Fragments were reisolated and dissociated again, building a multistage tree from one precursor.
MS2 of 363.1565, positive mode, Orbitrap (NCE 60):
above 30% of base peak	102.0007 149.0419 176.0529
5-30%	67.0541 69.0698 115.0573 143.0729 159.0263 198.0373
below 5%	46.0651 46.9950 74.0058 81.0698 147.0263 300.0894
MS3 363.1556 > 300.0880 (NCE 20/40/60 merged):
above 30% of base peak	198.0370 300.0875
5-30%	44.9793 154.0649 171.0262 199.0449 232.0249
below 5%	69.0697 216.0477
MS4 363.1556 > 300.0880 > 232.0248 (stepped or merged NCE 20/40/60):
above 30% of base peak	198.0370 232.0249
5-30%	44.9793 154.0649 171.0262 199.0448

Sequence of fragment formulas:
C19H27N2OS2+ -(C2H9NO)-> C17H18NS2+ -(C5H8)-> C12H10NS2+
1. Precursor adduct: [M+H]+
2. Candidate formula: C19H26N2OS2
3. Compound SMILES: c1ccc2c(C(CNC(=O)CSC3CCCC3)N(C)C)csc2c1
